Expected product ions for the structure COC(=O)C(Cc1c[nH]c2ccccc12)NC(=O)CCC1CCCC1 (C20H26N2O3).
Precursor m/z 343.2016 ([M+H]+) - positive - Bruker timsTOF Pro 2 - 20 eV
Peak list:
202.0869 100
219.1134 80
159.0923 36
283.1807 30
187.0873 10
343.2016 9
311.1754 7
107.0861 6
188.0713 5
325.1899 4
130.0657 4
125.0969 4
160.0766 4
132.0812 2
79.0545 2
170.0605 2
Collision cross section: 181.6
